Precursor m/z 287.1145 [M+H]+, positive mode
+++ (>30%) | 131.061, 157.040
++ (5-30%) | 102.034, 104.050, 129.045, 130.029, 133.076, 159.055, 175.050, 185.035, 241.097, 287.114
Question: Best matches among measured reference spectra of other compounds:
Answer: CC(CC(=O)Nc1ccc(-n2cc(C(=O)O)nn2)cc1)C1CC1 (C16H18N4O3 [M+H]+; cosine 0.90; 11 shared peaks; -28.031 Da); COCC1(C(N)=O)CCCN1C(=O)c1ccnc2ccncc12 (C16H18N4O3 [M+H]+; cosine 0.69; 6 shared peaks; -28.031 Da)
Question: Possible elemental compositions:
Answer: C14H14N4O3 (+2.2 ppm), C8H16F2N4O5 (-5.8 ppm), C9H20F2N4S2 (-8.8 ppm); 33 CHNOPSFCl formulas within 10 ppm
Question: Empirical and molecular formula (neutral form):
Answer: C14H14N4O3
Question: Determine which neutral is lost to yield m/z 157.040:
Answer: C5H10N2O2
Question: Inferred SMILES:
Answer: C=CCCC(=O)Nc1ccc(-n2cc(C(=O)O)nn2)cc1
Question: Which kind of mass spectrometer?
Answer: Bruker timsTOF Pro 2
Question: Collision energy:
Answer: 20/40/60 eV combined
Question: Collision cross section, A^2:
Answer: 175.4
